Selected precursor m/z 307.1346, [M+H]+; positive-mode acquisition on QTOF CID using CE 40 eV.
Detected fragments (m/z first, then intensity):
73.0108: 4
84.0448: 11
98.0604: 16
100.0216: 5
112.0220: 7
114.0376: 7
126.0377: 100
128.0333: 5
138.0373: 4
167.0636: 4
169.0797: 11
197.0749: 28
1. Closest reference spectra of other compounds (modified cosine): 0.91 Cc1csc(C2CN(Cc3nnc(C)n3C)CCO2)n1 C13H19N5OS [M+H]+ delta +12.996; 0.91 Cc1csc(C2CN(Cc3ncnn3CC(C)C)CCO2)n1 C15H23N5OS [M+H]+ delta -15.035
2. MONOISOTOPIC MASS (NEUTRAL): 306.1263
3. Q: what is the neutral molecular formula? C13H18N6OS
4. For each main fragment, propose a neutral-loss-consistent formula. 197.0749 C9H13N2OS+; 126.0377 C6H8NS+; 98.0604 C5H8NO+
5. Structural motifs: tertiary amine; morpholine; thiazole
6. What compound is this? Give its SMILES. Cc1csc(C2CN(Cc3nnnn3C3CC3)CCO2)n1
